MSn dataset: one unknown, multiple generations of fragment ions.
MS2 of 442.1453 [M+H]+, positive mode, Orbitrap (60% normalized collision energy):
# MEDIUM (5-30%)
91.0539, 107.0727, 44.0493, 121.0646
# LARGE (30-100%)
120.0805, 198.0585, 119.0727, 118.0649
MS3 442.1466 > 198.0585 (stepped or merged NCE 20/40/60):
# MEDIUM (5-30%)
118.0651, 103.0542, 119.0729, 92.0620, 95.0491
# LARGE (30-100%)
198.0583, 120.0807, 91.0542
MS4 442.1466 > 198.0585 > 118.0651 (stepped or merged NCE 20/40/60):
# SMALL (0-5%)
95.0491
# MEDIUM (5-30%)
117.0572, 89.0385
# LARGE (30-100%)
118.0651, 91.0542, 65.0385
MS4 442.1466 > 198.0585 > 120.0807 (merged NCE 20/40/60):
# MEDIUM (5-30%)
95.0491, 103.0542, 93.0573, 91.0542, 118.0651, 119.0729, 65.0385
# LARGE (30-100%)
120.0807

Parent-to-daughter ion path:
C19H28N3O5S2+ -(C10H16N2O3S)-> C9H12NO2S+ -(CH4O2S)-> C8H8N+
C19H28N3O5S2+ -(C10H16N2O3S)-> C9H12NO2S+ -(CH2O2S)-> C8H10N+
Question: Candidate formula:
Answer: C19H27N3O5S2
Question: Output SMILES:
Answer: CN(CCOc1ccc(NS(C)(=O)=O)cc1)CCc1ccc(NS(C)(=O)=O)cc1
Question: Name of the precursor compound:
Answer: Dofetilide
